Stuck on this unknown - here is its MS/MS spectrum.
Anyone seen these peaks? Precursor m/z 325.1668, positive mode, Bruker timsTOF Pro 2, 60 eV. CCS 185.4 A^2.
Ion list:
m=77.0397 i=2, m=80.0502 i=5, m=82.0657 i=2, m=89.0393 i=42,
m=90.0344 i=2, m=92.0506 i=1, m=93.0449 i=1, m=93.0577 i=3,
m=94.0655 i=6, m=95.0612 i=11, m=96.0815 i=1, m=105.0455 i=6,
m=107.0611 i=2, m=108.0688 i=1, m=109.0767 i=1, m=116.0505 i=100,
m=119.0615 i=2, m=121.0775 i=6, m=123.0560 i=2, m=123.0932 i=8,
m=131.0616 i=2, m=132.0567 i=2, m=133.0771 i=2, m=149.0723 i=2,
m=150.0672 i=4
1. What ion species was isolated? [M+H]+
2. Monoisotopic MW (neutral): 324.1586
3. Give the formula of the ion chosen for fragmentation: C18H21N4O2+
4. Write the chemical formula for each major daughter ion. 150.0672 C7H8N3O+, 123.0932 C7H11N2+, 121.0775 C7H9N2+, 116.0505 C8H6N+, 105.0455 C6H5N2+, 95.0612 C5H7N2+, 89.0393 C7H5+
5. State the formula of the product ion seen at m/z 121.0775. C7H9N2+
6. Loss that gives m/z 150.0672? C11H13NO
7. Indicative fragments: 77.0397 = phenyl
8. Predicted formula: C18H20N4O2
9. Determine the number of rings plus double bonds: 11
10. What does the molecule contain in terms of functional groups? amide; nitrile; benzene ring; pyrazole
11. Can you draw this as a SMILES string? CC1Cc2c(nn(C)c2C(=O)NCc2cccc(C#N)c2)C(C)O1
